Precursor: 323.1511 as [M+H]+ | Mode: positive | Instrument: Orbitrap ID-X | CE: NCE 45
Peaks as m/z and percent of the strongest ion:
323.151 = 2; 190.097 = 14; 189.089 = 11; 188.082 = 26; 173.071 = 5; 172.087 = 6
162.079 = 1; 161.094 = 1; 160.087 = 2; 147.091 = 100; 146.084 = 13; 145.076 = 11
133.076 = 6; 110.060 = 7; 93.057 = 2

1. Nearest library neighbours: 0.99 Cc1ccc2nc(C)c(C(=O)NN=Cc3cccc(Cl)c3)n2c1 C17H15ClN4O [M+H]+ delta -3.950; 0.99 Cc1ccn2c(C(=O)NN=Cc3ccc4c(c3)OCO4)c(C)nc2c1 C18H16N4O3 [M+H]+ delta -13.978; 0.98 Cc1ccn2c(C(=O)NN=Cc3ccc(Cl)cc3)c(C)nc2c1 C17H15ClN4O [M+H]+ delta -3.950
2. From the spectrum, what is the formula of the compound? C18H18N4O2
3. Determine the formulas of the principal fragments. 190.097 C10H12N3O+; 188.082 C10H10N3O+; 147.091 C9H11N2+; 146.084 C9H10N2+; 145.076 C9H9N2+
4. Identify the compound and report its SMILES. c1cc(C)cn2c(C(=O)NN=Cc3ccccc3OC)c(C)nc12
